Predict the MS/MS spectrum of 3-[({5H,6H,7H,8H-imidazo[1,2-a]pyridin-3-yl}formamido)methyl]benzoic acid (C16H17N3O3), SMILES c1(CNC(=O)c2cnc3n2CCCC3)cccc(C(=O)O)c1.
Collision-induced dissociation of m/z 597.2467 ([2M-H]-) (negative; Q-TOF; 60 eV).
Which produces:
298.121|14; 254.129|19; 226.099|100
121.077|18; 104.053|8; 93.045|8
Ion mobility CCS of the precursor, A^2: 232.6
